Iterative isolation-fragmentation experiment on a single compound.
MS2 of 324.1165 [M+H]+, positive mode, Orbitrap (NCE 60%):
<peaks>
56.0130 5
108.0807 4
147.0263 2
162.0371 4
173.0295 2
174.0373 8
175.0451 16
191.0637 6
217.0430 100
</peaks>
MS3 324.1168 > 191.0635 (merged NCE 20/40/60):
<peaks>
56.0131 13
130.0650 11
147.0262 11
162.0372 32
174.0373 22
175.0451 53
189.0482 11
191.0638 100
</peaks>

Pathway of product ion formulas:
C18H18N3OS+ -(C8H7NO)-> C10H11N2S+
formula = C18H17N3OS
smiles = Cc1cccc(NC(=O)NCc2cncc(-c3ccsc3)c2)c1
